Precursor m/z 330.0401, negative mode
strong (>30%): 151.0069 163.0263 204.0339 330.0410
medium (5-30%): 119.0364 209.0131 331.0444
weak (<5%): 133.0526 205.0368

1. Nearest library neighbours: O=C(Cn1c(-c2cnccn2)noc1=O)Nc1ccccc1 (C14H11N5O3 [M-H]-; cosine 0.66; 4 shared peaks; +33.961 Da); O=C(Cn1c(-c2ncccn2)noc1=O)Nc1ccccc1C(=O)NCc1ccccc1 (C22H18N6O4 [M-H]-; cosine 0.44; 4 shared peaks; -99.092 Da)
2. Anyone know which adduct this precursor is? [M-H]-
3. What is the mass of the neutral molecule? 331.0472
4. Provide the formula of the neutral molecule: C14H10ClN5O3
5. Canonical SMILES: O=C(Cn1c(-c2ncccn2)noc1=O)Nc1ccccc1Cl
6. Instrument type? Bruker timsTOF Pro 2
7. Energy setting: 20 eV
8. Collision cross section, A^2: 165.9
